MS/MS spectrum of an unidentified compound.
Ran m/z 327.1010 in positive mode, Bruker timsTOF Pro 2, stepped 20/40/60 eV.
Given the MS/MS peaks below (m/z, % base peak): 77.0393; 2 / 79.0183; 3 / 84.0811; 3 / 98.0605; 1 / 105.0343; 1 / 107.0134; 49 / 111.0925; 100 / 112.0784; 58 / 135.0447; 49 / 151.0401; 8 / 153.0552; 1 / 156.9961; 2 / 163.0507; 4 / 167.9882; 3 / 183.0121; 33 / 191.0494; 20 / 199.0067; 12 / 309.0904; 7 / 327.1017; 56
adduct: [M+H]+
neutral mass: 326.0936
diagnostic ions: 77.0393 = phenyl
formula: C14H18N2O5S
rdbe: 7
smiles: C(CNS(=O)(=O)c1ccc2c(c1)OCCO2)N1CCCC1=O
